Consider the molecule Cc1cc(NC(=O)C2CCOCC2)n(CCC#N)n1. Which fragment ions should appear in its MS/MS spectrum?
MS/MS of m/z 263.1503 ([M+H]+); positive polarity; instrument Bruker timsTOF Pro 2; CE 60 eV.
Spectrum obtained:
65.0392:3 67.0545:10 69.0448:2 71.0603:2 81.0446:37 83.0474:5 83.0605:9 93.0447:5 96.0554:14 97.0634:29 98.0713:100 99.0678:2 108.0542:2 110.0716:72 123.0664:3 134.0709:5
CCS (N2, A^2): 162.6
